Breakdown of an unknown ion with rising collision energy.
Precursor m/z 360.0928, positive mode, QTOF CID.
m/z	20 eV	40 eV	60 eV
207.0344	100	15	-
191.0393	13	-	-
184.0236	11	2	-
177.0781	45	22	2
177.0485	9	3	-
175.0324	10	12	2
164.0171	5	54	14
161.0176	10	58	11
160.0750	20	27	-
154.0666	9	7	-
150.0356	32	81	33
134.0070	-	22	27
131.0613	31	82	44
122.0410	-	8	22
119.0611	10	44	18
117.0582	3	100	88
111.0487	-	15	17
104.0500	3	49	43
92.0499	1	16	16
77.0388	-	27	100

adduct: [M+H]+
fragments: 184.0236 C8H7FNOS+; 150.0356 C8H5FNO+; 122.0410 C7H5FN+; 104.0500 C7H6N+; 92.0499 C6H6N+; 77.0388 C6H5+
formula: C16H14FN5O2S
smiles: O=C(CS(=O)Cc1nnnn1-c1ccccc1)Nc1cccc(F)c1
